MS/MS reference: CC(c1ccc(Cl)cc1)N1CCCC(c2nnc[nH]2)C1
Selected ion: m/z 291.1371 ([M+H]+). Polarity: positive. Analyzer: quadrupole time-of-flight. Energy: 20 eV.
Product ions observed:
strong (>30%): 153.114 139.031
medium (5-30%): 291.137 114.091
weak (<5%): 151.098
